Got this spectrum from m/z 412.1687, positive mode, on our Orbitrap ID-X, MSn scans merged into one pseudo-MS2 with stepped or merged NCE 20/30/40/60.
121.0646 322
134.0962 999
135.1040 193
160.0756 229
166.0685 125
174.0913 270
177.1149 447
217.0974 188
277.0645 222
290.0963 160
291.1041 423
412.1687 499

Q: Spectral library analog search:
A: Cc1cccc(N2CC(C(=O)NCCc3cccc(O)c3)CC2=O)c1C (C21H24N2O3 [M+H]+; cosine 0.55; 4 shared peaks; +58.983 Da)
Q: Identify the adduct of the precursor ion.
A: [M+H]+
Q: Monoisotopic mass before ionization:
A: 411.1617
Q: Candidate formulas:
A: C22H25N3O3S (-0.6 ppm), C14H24ClF6N5 (-2.5 ppm), C23H26NO4P (+3.6 ppm), C13H26ClN7O6 (-4.6 ppm); 66 CHNOPSFCl formulas within 5 ppm
Q: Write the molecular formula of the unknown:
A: C22H25N3O3S
Q: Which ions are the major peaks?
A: 177.1149 C11H15NO+, 134.0962 C9H12N+, 121.0646 C8H9O+
Q: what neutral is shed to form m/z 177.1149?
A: C11H11N2O2S
Q: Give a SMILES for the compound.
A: c1(NC(=O)CSc2nnc(COc3c(C)cccc3C)o2)c(C)cc(C)cc1C
